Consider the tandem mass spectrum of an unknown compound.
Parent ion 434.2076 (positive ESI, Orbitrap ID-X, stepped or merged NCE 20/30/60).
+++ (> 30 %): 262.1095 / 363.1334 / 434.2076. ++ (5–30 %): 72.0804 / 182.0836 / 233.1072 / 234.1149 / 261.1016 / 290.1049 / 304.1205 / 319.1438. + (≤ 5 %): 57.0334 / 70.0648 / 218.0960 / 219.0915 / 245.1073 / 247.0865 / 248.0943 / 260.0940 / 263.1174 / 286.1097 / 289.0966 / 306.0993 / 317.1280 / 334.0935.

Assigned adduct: [M+H]+. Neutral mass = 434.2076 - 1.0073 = 433.2003 Da.
Tolerance 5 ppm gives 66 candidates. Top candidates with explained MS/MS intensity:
C25H27N3O4 +0.4 ppm, 99%
C17H28F5N3O4 +0.8 ppm, 83%
C17H31N5O6S +1.9 ppm, 80%
C21H31F3NO3P +2.2 ppm, 74%
C19H28N7O3P +2.8 ppm, 92%
Scoring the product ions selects C25H27N3O4 (mass error +0.4 ppm, RDBE 14).
Here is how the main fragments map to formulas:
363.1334 C21H19N2O4+, loss of C4H9N
319.1438 C20H19N2O2+, loss of C5H9NO2
304.1205 C19H16N2O2+, loss of C6H12NO2
262.1095 C17H14N2O+, loss of C8H14NO3
234.1149 C16H14N2+, loss of C9H14NO4
Everything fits Belotecan, C25H27N3O4, SMILES CCC1(O)C(=O)OCc2c1cc1n(c2=O)Cc2c-1nc1ccccc1c2CCNC(C)C.
Which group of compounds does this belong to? Alkaloids and derivatives > Camptothecins
